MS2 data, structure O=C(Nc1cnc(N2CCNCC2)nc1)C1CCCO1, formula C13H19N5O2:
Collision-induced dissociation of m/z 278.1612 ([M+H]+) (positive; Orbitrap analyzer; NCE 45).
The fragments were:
70.0650  8
71.0490  14
110.0712  3
137.0821  57
163.0613  74
165.0772  3
189.0772  3
207.1240  100
209.1036  4
233.1397  3
235.1190  93
278.1613  3
